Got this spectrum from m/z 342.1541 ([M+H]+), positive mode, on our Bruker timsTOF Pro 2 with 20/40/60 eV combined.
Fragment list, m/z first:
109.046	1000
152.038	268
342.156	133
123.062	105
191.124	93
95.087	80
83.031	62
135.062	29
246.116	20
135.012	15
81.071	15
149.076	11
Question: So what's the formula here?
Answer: C17H24FNO3S
Question: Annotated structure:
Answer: CCS(=O)(=O)CC(=O)NCC1(c2ccc(F)cc2)CCCCC1
